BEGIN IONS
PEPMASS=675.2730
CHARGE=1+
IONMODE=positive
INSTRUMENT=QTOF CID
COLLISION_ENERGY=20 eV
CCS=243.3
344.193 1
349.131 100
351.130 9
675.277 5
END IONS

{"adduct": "[2M+Na]+", "formula": "C14H22N4O3S"}
